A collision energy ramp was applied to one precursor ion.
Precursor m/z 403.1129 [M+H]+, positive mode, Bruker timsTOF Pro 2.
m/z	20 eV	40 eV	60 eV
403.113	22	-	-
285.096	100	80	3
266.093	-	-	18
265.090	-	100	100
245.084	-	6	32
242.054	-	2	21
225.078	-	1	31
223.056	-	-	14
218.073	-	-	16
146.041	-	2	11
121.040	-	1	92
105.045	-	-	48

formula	C18H13F3N6O2
smiles	o1nc(-c2cccnc2)nc1C1(C(F)(F)F)CCN(C(=O)c2ccc(C#N)[nH]2)C1
